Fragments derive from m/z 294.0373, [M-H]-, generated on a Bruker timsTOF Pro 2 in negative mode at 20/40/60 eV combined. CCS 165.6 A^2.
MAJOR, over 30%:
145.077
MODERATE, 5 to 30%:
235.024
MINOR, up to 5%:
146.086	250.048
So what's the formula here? C12H13N3O2S2. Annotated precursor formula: C12H12N3O2S2-. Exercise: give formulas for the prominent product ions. 250.048 C11H12N3S2-. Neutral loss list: CO2 (carbon dioxide) to 250.048. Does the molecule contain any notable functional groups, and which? carboxylic acid, aniline nitrogen, thioether, benzene ring. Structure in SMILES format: Cc1cccc(C)c1Nc1nnc(SCC(=O)O)s1.
